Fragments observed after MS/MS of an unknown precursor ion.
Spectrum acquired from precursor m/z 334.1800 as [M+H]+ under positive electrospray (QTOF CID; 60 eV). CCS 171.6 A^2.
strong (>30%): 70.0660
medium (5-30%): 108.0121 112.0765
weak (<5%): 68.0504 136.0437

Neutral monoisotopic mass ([M+H]+): 334.1800 - 1.0073 = 333.1727 Da
Formula: C14H27N3O4S, +1.5 ppm, RDBE 3 (one of 31 candidates at 10 ppm).
Going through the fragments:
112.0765 C6H10NO+, loss of C8H18N2O3S
108.0121 C2H6NO2S+, loss of C12H22N2O2
70.0660 C4H8N+, loss of C10H20N2O4S; pyrrolinium (proline/pyrrolidine immonium)
Parts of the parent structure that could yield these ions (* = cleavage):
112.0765 *C1CCCN1C(C)=O
108.0121 *CN(*)S(C)(=O)=O
Solution: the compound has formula C14H27N3O4S and SMILES CC(=O)N1CCCC1C(=O)NCCCN(C(C)C)S(C)(=O)=O.
Isomeric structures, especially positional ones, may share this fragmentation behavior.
